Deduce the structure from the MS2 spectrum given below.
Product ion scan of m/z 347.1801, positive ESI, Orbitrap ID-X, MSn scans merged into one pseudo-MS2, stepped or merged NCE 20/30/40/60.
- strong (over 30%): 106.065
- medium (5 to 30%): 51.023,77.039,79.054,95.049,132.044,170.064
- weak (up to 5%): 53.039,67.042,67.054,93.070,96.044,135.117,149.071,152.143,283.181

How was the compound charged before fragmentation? [M+H]+
Propose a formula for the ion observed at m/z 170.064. C8H12NOS+
Substructure-indicative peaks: 77.039 = phenyl
Proposed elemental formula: C19H26N2O2S
Please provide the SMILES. C[S+]([O-])Cc1ccccc1NC(=O)NC1CC2CC1C1CCCC21
